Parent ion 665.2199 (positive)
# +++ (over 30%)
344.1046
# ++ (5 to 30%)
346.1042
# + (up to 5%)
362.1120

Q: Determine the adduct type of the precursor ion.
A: [2M+Na]+
Q: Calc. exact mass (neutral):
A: 321.1147
Q: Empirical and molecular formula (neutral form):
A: C15H19N3O3S
Q: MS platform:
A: Bruker timsTOF Pro 2
Q: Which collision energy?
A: 20/40/60 eV combined
Q: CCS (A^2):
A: 260.8
